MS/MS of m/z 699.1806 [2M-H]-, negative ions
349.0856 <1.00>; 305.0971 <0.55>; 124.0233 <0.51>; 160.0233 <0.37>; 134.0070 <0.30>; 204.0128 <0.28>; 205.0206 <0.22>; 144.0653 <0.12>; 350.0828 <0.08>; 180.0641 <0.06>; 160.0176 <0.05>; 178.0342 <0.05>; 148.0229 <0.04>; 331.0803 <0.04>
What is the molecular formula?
C16H18N2O5S
For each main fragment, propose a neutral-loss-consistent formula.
204.0128 C10H6NO2S-, 178.0342 C9H8NOS-, 160.0233 C9H6NS-, 148.0229 C8H6NS-, 144.0653 C6H10NO3-, 134.0070 C7H4NS-, 124.0233 C6H6NS-
Enter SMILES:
O=C(O)CC1CN(C(=O)CC2Sc3ccccc3NC2=O)CCO1
MS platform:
Bruker timsTOF Pro 2
Energy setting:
60 eV
Collision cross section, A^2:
241.3
